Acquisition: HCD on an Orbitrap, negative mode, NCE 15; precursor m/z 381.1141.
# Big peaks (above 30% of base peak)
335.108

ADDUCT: [M+HCOO]-
NEUTRAL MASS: 336.1157
FORMULA: C17H16N6S
FRAGMENTS: 335.108 C17H15N6S-
NEUTRAL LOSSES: CH2O2 (formic acid from the adduct) to 335.108
SMILES: CCc1cc2c(NCc3ccc(-n4cncn4)cc3)ncnc2s1
